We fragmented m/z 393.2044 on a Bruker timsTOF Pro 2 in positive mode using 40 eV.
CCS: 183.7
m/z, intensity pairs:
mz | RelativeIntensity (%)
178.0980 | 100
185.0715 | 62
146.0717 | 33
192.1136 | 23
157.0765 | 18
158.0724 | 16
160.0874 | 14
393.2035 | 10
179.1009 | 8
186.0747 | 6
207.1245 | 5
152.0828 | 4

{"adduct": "[M+H]+", "formula": "C21H24N6O2", "smiles": "COC1CC(CNC(=O)c2ccc(Cn3cccn3)cc2)N(c2ccncn2)C1"}
